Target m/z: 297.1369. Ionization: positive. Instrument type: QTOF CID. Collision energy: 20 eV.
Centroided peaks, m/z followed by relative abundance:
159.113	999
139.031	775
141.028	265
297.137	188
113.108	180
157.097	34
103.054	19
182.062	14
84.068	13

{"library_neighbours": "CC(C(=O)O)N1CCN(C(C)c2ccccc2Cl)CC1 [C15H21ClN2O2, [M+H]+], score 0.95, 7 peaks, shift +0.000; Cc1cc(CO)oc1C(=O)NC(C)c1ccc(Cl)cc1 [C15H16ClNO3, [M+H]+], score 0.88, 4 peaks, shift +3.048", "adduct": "[M+H]+", "formula": "C15H21ClN2O2", "fragments": "159.113 C7H15N2O2+, 157.097 C7H13N2O2+, 139.031 C8H8Cl+, 113.108 C6H13N2+", "smiles": "CC(c1ccc(Cl)cc1)N1CCN(C(C)C(=O)O)CC1"}
